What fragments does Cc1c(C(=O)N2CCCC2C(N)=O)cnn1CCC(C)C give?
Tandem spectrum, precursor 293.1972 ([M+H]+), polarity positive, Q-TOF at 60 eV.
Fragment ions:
[70.0654, 8] "C4H8N+"
[82.0286, 6] "C4H4NO+"
[109.0401, 100] "C5H5N2O+"
CCS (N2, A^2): 174.1
